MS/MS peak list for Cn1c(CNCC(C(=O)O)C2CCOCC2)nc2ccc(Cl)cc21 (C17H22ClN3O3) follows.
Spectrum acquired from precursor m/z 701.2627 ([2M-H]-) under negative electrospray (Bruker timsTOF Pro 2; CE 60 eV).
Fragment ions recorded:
m/e | 165.0228 | 143.0712 | 194.0488
Intensity | 1000 | 284 | 89
ion | C8H6ClN2- | C7H11O3- | C9H9ClN3-
Collision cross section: 262.4
